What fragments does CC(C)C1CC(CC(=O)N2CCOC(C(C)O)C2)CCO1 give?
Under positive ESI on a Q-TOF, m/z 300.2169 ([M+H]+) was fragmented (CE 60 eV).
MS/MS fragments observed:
strong (>30%): 81.070 [C6H9+] 91.054 [C7H7+]
medium (5-30%): 67.054 [C5H7+] 69.070 [C5H9+] 77.038 [C6H5+] 79.054 [C6H7+] 85.052 [C4H7NO+] 86.060 [C4H8NO+] 93.069 [C7H9+] 95.086 [C7H11+] 105.071 [C8H9+] 107.084 109.103 [C8H13+] 114.092 [C6H12NO+] 121.065 [C8H9O+]
weak (<5%): 65.038 [C5H5+] 70.028 [C3H4NO+] 71.049 [C4H7O+] 95.049 [C6H7O+] 95.075 [C6H9N+]
CCS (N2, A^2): 174.9
